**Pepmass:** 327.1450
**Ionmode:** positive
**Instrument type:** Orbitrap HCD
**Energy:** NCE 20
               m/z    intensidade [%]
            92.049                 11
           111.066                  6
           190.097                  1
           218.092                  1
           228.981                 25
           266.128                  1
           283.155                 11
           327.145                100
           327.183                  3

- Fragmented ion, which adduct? [M+H]+
- Formula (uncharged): C17H18N4O3
- Top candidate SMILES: O=C(NCc1ccnc(N2CCCC2=O)c1)OCc1cccnc1
